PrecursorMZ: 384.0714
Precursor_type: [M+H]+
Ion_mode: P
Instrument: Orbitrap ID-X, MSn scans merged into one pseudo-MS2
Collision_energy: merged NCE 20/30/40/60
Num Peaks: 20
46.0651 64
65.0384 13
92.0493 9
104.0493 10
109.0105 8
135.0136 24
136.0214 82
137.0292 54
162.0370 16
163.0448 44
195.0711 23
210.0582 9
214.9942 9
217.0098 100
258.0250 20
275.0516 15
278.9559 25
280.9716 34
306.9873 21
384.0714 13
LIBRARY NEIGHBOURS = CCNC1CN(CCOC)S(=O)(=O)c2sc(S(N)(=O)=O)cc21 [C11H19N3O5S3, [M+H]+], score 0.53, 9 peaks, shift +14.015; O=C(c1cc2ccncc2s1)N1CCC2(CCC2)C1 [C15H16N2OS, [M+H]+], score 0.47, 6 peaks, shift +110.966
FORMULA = C12H21N3O5S3
CLASS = Organoheterocyclic compounds > Thienothiazines
SMILES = CCNC1CN(CCCOC)S(=O)(=O)c2sc(S(N)(=O)=O)cc21
NAME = Brinzolamide
